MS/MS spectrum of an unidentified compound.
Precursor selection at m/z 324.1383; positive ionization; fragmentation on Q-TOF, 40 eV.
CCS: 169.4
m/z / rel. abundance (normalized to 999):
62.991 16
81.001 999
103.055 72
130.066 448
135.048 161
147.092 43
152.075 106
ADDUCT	[M+H]+
FORMULA	C15H21N3O3S
SMILES	CC(CCS(C)(=O)=O)NC(=O)NCCc1cccc(C#N)c1
